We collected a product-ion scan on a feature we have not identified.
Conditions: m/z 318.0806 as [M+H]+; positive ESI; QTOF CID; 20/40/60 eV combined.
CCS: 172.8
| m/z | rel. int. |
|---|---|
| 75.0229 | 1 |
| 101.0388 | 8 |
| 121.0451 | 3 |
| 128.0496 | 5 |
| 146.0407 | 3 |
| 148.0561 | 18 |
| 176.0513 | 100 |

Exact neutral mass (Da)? 317.0731. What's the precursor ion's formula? C16H14ClFN3O+. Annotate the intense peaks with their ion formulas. 176.0513 C10H7FNO+; 148.0561 C9H7FN+; 128.0496 C9H6N+. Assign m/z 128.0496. C9H6N+. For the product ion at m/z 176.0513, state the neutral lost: C6H7ClN2. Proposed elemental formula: C16H13ClFN3O. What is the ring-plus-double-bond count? 11. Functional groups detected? amide, benzene ring, pyridine, indole, aryl fluoride, aryl chloride. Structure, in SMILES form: c1cc(CNC(=O)c2cn(C)c3ccc(F)cc23)ncc1Cl. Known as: N-[(5-chloropyridin-2-yl)methyl]-5-fluoro-1-methyl-1H-indole-3-carboxamide.
